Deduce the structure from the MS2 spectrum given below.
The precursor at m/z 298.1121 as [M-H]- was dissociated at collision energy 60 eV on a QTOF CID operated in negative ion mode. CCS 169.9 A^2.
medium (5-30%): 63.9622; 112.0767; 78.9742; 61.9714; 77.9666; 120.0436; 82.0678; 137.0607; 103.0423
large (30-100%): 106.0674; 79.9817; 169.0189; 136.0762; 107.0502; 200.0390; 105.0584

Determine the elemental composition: C14H21NO4S. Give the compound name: N-[(1S,3R)-3-(hydroxymethyl)cyclopentyl]-3-(methoxymethyl)benzene-1-sulfonamide. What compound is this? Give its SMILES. COCc1cccc(S(=O)(=O)NC2CCC(CO)C2)c1.
